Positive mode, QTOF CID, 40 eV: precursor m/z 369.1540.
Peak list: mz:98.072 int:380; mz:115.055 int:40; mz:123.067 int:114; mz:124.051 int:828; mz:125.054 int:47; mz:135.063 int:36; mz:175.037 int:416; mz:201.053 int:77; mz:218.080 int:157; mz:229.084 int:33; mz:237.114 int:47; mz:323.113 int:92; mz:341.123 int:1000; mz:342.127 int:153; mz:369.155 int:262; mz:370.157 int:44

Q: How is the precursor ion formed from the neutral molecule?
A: [M+H]+
Q: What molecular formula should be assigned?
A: C17H19F3N4O2
Q: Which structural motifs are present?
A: amide; aniline nitrogen; benzene ring; pyrazole; trifluoromethyl
Q: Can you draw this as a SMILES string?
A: Cn1ncc(C(=O)NCC2(c3cccc(OC(F)(F)F)c3)CCC2)c1N
